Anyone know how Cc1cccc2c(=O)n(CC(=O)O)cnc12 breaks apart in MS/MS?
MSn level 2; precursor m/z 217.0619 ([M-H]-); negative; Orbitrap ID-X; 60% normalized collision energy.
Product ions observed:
Dominant [over 30%]: 41.9981 [CNO-] / 116.0503. Intermediate [5 to 30%]: 158.0482 [C9H6N2O-]. Minor [up to 5%]: 118.0659 / 159.0561 [C9H7N2O-].
